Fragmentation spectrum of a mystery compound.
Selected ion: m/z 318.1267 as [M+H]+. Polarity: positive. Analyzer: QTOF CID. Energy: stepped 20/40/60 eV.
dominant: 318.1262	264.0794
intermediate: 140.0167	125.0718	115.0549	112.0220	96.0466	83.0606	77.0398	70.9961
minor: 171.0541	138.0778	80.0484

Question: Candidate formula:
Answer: C16H19N3O2S
Question: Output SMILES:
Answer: c1cc(CNC(=O)Cc2csc(C)n2)cc(OCC2CC2)n1
